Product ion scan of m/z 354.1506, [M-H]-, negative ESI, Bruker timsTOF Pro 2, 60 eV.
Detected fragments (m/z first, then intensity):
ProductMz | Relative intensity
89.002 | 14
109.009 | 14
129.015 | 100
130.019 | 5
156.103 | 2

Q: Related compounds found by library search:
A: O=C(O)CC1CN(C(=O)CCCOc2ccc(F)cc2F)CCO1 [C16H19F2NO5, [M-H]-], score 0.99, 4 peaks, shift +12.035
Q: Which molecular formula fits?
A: C18H23F2NO4
Q: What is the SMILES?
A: O=C(O)CCC1CCCN(C(=O)CCCOc2ccc(F)cc2F)C1
